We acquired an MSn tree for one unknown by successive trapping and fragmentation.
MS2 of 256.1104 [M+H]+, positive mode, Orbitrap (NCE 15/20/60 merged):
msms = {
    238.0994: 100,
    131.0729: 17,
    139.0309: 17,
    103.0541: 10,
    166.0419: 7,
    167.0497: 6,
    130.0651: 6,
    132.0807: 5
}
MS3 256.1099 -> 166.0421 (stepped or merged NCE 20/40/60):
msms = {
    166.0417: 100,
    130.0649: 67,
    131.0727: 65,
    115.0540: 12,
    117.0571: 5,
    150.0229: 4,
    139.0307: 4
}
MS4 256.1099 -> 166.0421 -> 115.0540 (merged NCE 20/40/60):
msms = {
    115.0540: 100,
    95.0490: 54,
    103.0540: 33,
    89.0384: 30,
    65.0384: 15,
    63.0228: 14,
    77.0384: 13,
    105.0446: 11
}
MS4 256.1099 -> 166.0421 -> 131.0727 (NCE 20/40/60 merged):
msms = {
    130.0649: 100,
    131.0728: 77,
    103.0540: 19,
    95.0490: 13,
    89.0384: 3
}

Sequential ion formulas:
C13H19ClNO2+ -(C4H10O2)-> C9H9ClN+ -(ClH2N)-> C9H7+
C13H19ClNO2+ -(C4H10O2)-> C9H9ClN+ -(Cl)-> C9H9N+
Neutral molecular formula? C13H18ClNO2. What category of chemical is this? Oxazinanes. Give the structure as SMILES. N1C(C)C(O)(c2cccc(Cl)c2)OCC1(C)C. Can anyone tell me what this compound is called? Radafaxine.
